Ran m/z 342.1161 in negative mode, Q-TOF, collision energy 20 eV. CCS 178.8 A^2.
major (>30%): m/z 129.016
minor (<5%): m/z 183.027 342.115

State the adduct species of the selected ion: [M-H]-
Formula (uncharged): C16H19F2NO5
Groups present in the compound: carboxylic acid, amide, benzene ring, aryl fluoride
What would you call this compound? 2-[2-(3,4-difluorophenoxy)-N-(oxan-4-yl)propanamido]acetic acid
Compound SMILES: CC(Oc1ccc(F)c(F)c1)C(=O)N(CC(=O)O)C1CCOCC1
